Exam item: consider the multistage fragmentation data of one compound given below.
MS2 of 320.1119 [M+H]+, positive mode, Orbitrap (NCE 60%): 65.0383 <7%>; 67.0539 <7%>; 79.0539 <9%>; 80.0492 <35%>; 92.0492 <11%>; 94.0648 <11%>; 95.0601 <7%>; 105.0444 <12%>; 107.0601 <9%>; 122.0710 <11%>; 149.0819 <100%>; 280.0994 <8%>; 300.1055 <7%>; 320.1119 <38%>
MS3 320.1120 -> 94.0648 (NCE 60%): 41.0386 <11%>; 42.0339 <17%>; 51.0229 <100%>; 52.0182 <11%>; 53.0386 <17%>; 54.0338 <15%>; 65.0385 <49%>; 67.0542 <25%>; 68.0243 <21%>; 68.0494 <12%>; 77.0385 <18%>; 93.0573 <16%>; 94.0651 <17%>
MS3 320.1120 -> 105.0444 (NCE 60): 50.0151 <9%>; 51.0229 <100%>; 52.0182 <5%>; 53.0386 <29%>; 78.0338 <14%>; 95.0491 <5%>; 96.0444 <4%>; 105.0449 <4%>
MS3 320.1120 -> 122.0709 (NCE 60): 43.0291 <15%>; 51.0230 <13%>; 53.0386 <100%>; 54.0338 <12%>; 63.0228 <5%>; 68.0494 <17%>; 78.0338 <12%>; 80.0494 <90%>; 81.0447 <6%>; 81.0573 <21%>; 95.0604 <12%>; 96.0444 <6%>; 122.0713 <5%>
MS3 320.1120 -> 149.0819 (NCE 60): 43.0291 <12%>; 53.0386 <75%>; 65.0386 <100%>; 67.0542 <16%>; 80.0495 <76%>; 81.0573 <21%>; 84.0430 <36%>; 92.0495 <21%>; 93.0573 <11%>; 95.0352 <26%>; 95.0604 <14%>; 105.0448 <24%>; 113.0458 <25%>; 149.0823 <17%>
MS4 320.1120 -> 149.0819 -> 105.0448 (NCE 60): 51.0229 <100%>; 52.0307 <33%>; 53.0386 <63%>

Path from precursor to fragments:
C15H13F3N5+ -(C9H5F3N4)-> C6H8N+
FORMULA: C15H12F3N5
NAME: N-(3-(trifluoromethyl)phenyl)-6,7-dihydro-5H-cyclopenta(d)(1,2,4)triazolo(1,5-a)pyrimidin-8-amine
SMILES: FC(F)(F)c1cccc(Nc2c3c(nc4ncnn24)CCC3)c1
